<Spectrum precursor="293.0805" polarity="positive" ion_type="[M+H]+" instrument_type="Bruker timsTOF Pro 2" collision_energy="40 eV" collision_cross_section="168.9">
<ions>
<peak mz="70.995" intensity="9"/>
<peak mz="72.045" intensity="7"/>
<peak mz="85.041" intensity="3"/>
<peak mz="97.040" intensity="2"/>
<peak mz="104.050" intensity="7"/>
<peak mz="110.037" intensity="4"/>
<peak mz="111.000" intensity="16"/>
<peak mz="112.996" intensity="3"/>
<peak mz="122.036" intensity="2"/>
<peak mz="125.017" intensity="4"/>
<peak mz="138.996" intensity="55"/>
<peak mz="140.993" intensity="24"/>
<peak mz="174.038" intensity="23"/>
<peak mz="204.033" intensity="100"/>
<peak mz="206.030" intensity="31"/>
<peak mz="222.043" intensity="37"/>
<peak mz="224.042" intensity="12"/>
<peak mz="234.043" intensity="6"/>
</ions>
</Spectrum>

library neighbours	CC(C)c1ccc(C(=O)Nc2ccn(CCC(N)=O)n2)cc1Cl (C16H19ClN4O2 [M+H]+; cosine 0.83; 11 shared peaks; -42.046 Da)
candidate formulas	C13H13ClN4O2 (+1.8 ppm), C10H14ClFN4O3 (-2.1 ppm), C11H9FN6O3 (+4.1 ppm), C8H14Cl2N8 (+4.7 ppm); 58 CHNOPSFCl formulas within 10 ppm
formula	C13H13ClN4O2
precursor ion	C13H14ClN4O2+
smiles	NC(=O)CCn1ccc(NC(=O)c2cccc(Cl)c2)n1
